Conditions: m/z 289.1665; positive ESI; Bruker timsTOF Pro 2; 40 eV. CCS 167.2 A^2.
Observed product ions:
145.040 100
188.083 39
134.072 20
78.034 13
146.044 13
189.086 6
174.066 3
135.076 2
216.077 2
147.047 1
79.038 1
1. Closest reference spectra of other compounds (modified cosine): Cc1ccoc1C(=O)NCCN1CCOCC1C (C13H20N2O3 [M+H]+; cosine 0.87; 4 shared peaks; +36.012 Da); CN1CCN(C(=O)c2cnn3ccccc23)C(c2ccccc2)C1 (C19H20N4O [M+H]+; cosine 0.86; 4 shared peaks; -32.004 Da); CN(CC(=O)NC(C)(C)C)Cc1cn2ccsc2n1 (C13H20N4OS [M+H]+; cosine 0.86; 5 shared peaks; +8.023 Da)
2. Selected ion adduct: [M+H]+
3. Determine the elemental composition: C15H20N4O2
4. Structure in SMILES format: CCN(CC)C(=O)CN(C)c1cc(=O)n2ccccc2n1
